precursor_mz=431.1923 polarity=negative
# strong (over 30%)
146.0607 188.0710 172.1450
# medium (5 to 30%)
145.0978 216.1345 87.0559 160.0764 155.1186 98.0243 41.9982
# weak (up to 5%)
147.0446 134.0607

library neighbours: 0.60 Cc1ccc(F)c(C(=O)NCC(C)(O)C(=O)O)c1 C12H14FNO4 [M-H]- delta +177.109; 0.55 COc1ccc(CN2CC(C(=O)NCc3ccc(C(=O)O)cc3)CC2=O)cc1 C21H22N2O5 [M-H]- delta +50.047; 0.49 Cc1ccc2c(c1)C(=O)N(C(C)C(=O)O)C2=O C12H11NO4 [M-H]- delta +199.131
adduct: [M-H]-
formula: C21H28N4O6
fragments: 216.1345 C9H18N3O3-, 188.0710 C11H10NO2-, 172.1450 C8H18N3O-, 146.0607 C9H8NO-, 145.0978 C6H13N2O2-
diagnostic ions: 41.9982 = cyanate
name: D-Ala-Lys-AMCA
smiles: Cc1c(CC(=O)NCCCCC(NC(=O)C(C)N)C(=O)O)c(=O)oc2cc(N)ccc12
instrument: Orbitrap ID-X
collision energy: NCE 60
